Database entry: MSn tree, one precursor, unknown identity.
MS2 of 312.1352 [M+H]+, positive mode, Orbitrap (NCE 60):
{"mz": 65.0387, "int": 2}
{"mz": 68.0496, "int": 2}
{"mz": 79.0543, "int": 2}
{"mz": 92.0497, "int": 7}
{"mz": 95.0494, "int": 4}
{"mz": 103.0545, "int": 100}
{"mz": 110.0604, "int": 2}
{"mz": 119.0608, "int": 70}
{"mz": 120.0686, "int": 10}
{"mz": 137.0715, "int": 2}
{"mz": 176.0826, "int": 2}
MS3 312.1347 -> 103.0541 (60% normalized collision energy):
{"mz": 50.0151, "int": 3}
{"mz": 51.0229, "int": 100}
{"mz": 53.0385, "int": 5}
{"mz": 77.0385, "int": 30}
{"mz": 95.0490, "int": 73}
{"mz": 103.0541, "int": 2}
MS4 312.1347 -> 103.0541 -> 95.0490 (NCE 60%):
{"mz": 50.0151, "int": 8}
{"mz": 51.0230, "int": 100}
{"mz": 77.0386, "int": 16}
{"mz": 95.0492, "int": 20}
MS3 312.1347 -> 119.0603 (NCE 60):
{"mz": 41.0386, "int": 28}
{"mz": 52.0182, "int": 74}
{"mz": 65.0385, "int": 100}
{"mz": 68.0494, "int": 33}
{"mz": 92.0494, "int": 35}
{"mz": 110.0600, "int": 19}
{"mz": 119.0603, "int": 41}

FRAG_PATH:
C17H18N3O3+ -(C9H11N3O3)-> C8H7+
C17H18N3O3+ -(C10H11NO3)-> C7H7N2+
Which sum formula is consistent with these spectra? C17H17N3O3
Resolved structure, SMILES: O=C(NCC(C(=O)O)c1ccccc1)c1ccnc(C2CC2)n1
